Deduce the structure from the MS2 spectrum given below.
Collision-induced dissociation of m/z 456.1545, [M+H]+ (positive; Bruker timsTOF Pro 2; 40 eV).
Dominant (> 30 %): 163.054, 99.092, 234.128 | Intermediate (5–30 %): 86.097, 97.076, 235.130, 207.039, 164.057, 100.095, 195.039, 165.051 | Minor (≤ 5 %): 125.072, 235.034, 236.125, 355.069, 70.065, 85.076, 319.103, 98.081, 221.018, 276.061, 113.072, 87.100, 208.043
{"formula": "C19H26FN5O3S2", "smiles": "CCN(CC)S(=O)(=O)N1CCN(CC(=O)Nc2nc(-c3ccc(F)cc3)cs2)CC1"}
